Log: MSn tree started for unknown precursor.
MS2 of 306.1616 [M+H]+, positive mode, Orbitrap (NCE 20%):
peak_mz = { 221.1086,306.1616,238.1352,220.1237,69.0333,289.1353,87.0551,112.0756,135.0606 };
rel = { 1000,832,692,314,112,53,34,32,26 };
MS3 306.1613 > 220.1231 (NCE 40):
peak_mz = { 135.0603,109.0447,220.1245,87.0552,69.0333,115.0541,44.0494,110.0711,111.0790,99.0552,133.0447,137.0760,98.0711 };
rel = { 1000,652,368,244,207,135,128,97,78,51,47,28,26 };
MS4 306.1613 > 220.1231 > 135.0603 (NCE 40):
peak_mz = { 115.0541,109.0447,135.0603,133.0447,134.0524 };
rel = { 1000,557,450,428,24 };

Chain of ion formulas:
C16H21FN3O2+ -(C4H6O2)-> C12H15FN3+ -(C3H7N3)-> C9H8F+
MolecularFormula: C16H20FN3O2. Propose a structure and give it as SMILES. O=C(NCC(Cc1cccc(F)c1)N1CCNC1=O)C1CC1.
